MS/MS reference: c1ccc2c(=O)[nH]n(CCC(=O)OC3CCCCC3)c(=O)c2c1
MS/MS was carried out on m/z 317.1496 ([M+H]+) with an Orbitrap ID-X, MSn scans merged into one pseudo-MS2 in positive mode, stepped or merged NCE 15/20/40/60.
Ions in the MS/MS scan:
mz: 317.1488, rel: 16
mz: 235.0711, rel: 100
mz: 217.0605, rel: 72
mz: 175.0501, rel: 97
mz: 163.0500, rel: 87
mz: 148.0391, rel: 10
mz: 145.0394, rel: 6
mz: 130.0285, rel: 79
mz: 120.0442, rel: 6
mz: 117.0445, rel: 6
mz: 105.0333, rel: 8
mz: 102.0337, rel: 5
mz: 95.0490, rel: 3
mz: 90.0337, rel: 31
mz: 79.0541, rel: 3
mz: 77.0384, rel: 6
mz: 75.0228, rel: 9
mz: 55.0539, rel: 4
mz: 55.0177, rel: 37
mz: 51.0229, rel: 5
